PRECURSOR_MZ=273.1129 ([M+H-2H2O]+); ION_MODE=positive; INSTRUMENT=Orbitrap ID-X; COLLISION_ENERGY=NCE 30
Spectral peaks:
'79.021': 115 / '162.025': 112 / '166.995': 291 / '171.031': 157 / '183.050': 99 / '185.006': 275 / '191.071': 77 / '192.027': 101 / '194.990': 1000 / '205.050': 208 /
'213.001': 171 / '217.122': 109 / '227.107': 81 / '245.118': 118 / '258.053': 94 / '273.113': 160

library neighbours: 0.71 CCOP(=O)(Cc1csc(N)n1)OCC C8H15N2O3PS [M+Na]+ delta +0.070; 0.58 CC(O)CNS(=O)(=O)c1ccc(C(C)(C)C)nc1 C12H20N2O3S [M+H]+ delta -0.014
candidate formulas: C12H16F4N4O (+2.4 ppm), C16H20O6 (+2.5 ppm), C9H18ClFN8O (-2.8 ppm); 19 CHNOPSFCl formulas within 5 ppm
formula: C16H20O6
neutral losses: CO (carbon monoxide) to 245.118
class: Phenylpropanoids and polyketides / Isocoumarins and derivatives
smiles: COc1cc(OC)c2c(=O)oc(CC(O)CC(C)O)cc2c1
